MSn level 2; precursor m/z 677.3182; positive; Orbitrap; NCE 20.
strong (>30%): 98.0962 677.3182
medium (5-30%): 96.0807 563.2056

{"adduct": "[M+H]+", "formula": "C35H39F3N8O3", "smiles": "CCc1cccc(CC)c1NC(=O)c1nn(C)c2c1CCc1cnc(Nc3ccc(C(=O)NC4CCN(C)CC4)cc3OC(F)(F)F)nc1-2", "name": "NMS-P715"}
